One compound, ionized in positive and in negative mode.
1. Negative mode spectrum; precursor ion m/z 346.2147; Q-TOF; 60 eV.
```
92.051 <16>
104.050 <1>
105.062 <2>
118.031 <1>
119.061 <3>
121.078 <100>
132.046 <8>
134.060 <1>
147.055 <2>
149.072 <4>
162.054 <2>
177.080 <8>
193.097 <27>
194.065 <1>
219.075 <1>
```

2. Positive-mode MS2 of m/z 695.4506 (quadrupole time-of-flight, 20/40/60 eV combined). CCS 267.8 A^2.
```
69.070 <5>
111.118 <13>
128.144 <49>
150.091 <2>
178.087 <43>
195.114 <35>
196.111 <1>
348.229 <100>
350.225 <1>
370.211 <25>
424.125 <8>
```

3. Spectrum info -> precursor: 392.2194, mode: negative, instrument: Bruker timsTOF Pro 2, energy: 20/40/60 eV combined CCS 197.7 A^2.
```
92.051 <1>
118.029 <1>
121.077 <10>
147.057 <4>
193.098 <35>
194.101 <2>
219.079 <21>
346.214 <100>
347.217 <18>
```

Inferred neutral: 347.2220 from 346.2147 as [M-H]-, 347.2217 from 695.4506 as [2M+H]+, 347.2212 from 392.2194 as [M+HCOO]-
Q: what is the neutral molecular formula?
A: C19H29N3O3
Q: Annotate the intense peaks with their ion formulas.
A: from the [2M+H]+ precursor, 348.229 C19H30N3O3+, 195.114 C10H15N2O2+, 178.087 C10H12NO2+, 128.144 C8H18N+, 111.118 C8H15+
Q: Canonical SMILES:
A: COCC(=O)Nc1cccc(CNC(=O)NCC2CCC(C)CC2)c1
